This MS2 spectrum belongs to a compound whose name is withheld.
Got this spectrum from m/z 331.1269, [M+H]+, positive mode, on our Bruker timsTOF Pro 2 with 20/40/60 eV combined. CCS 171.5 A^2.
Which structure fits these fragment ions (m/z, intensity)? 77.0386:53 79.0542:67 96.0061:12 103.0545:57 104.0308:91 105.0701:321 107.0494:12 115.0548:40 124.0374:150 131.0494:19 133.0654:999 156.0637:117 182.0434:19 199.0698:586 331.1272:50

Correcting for [M+H]+, the parent compound comes out at 331.1269 - 1.0073 = 330.1196 Da.
Formula: C15H17F3N2O3, +1.5 ppm, RDBE 7 (one of 65 candidates at 10 ppm).
Annotated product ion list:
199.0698 C6H10F3N2O2+, loss of C9H8O
156.0637 C5H9F3NO+, loss of C10H9NO2
124.0374 C4H5F3N+, loss of C11H13NO3
105.0701 C8H9+, loss of C7H9F3N2O3
104.0308 C4H4F2N+, loss of C11H14FNO3
103.0545 C8H7+, loss of C7H11F3N2O3
79.0542 C6H7+, loss of C9H11F3N2O3
Verdict: N-(4-hydroxy-2,3-dihydro-1H-inden-1-yl)-3-methoxy-3-(trifluoromethyl)azetidine-1-carboxamide, formula C15H17F3N2O3, SMILES COC1(C(F)(F)F)CN(C(=O)NC2CCc3c(O)cccc32)C1.
